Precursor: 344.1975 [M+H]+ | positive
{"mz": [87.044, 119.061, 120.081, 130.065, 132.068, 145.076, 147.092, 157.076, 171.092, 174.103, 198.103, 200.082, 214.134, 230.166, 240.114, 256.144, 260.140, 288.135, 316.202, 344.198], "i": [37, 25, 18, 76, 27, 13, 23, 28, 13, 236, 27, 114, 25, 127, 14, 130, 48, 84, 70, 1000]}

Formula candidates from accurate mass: C13H31Cl2N5O (-1.0 ppm), C19H25N3O3 (+1.8 ppm), C17H24F3N3O (+9.0 ppm); 40 CHNOPSFCl formulas within 10 ppm
Chemical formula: C19H25N3O3
Title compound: N-(3-tert-butyl-4-methyl-1-phenyl-1H-pyrazol-5-yl)-1,4-dioxane-2-carboxamide
SMILES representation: Cc1c(C(C)(C)C)nn(-c2ccccc2)c1NC(=O)C1COCCO1
Instrument: Bruker timsTOF Pro 2
Which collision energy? 20/40/60 eV combined
CCS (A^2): 186.6
